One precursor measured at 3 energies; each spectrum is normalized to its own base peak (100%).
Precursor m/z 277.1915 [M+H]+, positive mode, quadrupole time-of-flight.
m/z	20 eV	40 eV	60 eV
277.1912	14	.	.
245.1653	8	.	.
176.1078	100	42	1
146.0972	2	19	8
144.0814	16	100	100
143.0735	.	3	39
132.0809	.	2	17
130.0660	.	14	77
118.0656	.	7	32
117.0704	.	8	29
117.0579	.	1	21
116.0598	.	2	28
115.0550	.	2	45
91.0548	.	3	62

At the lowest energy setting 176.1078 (C11H14NO+) is the base peak; at the highest, 144.0814 (C10H10N+) is.
1. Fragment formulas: 176.1078 C11H14NO+, 146.0972 C10H12N+, 144.0814 C10H10N+, 143.0735 C10H9N+, 132.0809 C9H10N+, 130.0660 C9H8N+, 118.0656 C8H8N+, 117.0704 C9H9+
2. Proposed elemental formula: C16H24N2O2
3. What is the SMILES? CCN(CC)C(=O)CN1CC(OC)Cc2ccccc21
4. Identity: N,N-diethyl-2-(3-methoxy-1,2,3,4-tetrahydroquinolin-1-yl)acetamide
